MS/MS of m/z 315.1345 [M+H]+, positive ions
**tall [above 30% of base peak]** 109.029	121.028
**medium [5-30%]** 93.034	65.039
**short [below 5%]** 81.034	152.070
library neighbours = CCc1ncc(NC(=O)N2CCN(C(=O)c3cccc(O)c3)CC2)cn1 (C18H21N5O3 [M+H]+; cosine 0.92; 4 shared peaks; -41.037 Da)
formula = C17H18N2O4
fragments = 121.028 C7H5O2+, 109.029 C6H5O2+, 93.034 C6H5O+
smiles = Cc1ccoc1C(=O)N1CCN(C(=O)c2ccccc2O)CC1
instrument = Bruker timsTOF Pro 2
collision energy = 60 eV
ccs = 175.7
